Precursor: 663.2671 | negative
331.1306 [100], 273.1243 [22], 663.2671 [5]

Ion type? [2M-H]-. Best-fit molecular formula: C17H20N2O5. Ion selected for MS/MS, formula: C34H39N4O10-. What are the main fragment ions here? 331.1306 C17H19N2O5-; 273.1243 C15H17N2O3-. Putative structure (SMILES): Cc1cc(C(=O)NCc2c(C)noc2C)cc(C)c1OCC(=O)O. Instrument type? Bruker timsTOF Pro 2. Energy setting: 20 eV. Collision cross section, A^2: 243.1.
